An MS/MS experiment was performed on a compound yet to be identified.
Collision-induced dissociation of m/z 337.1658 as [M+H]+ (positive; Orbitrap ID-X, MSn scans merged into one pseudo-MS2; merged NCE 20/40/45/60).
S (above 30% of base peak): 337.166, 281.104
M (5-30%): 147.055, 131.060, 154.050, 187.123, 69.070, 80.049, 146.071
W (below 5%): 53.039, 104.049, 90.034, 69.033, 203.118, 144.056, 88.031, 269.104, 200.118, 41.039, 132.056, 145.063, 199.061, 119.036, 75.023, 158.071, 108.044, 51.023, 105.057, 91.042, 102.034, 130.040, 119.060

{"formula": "C19H20N4O2", "smiles": "c1cc(N2CCCCC2)ccc1-c1noc(-c2cc(C3CC3)on2)n1"}
